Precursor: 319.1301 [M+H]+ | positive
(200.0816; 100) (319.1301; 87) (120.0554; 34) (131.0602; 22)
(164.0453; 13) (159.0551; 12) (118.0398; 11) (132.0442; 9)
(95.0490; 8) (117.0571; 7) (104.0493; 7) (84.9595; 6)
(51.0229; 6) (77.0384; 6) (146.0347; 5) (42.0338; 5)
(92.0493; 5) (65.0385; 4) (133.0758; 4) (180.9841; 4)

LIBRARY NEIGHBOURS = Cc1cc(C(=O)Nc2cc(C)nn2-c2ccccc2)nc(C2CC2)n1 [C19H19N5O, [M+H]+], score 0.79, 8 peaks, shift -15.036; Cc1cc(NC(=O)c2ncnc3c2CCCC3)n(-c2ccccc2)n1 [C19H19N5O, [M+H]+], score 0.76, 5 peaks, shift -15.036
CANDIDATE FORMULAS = C17H14N6O (-0.3 ppm), C11H19ClF4N4 (-1.9 ppm), C16H24ClFOS (+2.5 ppm), C16H18N2O5 (+3.9 ppm), C16H27ClS2 (-4.5 ppm); 30 CHNOPSFCl formulas within 5 ppm
FORMULA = C17H14N6O
FRAGMENTS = 200.0816 C11H10N3O+, 146.0347 C7H4N3O+, 120.0554 C6H6N3+, 118.0398 C6H4N3+, 77.0384 C6H5+
GROUPS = amide, benzene ring, imidazole, pyrazole
SMILES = O=C(Nc1cc(C)nn1-c1ccccc1)c1ccc2nccn2n1
INSTRUMENT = Orbitrap ID-X, MSn scans merged into one pseudo-MS2
COLLISION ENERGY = NCE 20/40/45/60 merged
